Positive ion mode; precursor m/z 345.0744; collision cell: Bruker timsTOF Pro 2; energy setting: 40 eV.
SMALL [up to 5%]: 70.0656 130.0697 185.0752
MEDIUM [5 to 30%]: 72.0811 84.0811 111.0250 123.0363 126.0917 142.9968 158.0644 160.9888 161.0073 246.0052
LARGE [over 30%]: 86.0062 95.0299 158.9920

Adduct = [M+H]+
Formula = C14H17FN2O3S2
Smiles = O=C(C1CSCN1S(=O)(=O)c1ccccc1F)N1CCCC1
Name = 3-(2-fluorobenzenesulfonyl)-4-(pyrrolidine-1-carbonyl)-1,3-thiazolidine
